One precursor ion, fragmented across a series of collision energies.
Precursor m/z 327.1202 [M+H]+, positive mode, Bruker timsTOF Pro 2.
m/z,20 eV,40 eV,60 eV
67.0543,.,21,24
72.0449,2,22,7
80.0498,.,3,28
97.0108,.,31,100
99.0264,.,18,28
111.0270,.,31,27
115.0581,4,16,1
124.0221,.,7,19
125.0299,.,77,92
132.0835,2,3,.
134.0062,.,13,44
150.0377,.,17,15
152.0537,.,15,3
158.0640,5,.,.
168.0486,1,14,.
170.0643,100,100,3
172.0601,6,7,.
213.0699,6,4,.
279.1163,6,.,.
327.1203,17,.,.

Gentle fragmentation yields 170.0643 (C8H12NOS+) as the main ion, while stronger fragmentation makes 97.0108 (C5H5S+) the main ion.
FRAGMENTS: 170.0643 C8H12NOS+; 168.0486 C8H10NOS+; 152.0537 C8H10NS+; 150.0377 C8H8NS+; 134.0062 C7H4NS+; 125.0299 C6H7NS+; 124.0221 C6H6NS+; 115.0581 C6H11S+
FORMULA: C15H22N2O2S2
SMILES: CSC1CCC(NC(=O)N2CCOC(c3cccs3)C2)C1
